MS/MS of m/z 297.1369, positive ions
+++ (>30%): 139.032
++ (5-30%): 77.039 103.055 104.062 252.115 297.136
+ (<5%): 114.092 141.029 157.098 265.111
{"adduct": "[M+H]+", "neutral_mass": "296.1292", "candidate_formulas": "C10H18F2N4O4 (0.0 ppm), C12H24O6S (+0.9 ppm), C15H21ClN2O2 (+1.6 ppm); 31 CHNOPSFCl formulas within 10 ppm", "formula": "C15H21ClN2O2", "diagnostic_ions": "77.039 = phenyl", "smiles": "COCC1(C(N)=O)CCCN1Cc1ccc(Cl)cc1C", "instrument": "Bruker timsTOF Pro 2", "collision_energy": "20/40/60 eV combined", "ccs": "167.9"}
